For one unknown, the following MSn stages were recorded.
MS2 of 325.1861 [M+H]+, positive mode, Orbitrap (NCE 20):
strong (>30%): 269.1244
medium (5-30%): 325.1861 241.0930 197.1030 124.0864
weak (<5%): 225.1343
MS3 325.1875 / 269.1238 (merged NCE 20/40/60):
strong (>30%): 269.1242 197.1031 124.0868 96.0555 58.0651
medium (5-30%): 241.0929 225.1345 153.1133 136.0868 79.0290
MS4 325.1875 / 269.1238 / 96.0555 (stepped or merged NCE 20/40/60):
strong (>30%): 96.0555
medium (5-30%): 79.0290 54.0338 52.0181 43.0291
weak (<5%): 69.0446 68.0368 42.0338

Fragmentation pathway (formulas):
C15H25N4O4+, minus C4H8 gives C11H17N4O4+, minus C7H11NO4 gives C4H6N3+
Candidate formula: C15H24N4O4
Give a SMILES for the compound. CCOC(=O)n1nc(N)c2c1C(C)(C)N(C(=O)OC(C)(C)C)C2
